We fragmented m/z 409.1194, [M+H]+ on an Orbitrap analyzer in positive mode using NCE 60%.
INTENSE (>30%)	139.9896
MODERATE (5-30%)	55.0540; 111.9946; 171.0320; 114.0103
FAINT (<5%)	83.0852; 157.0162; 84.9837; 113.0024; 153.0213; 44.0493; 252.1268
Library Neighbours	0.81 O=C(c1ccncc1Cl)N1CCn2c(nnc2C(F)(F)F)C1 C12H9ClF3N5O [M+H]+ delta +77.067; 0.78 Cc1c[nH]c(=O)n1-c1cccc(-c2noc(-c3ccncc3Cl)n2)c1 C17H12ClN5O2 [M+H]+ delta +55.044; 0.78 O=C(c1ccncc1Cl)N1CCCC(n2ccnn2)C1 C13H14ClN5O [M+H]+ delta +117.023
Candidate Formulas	C19H22Cl2N4O2 (+0.3 ppm), C19H21ClF4O3 (+1.4 ppm), C13H22ClF4N4O2P (+4.0 ppm), C20H22FO6P (-4.1 ppm), C14H30ClO7PS (-4.2 ppm); 106 CHNOPSFCl formulas within 5 ppm
Formula	C19H22Cl2N4O2
Precursor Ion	C19H23Cl2N4O2+
Fragments	139.9896 C6H3ClNO+; 111.9946 C5H3ClN+; 55.0540 C4H7+
Groups	amide; pyridine; aryl chloride
Smiles	CC(C)CC(CN(C)C(=O)c1ccncc1Cl)NC(=O)c1ccncc1Cl
